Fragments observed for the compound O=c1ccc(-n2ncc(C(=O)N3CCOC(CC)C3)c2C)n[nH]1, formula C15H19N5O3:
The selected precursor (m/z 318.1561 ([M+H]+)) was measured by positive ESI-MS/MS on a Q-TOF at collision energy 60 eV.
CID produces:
- dominant [above 30% of base peak]: 109.040 / 122.035 / 146.048 / 148.051 / 203.057
- intermediate [5-30%]: 80.013 / 91.042 / 92.050 / 95.024 / 108.056 / 118.053 / 120.056 / 136.051 / 145.039
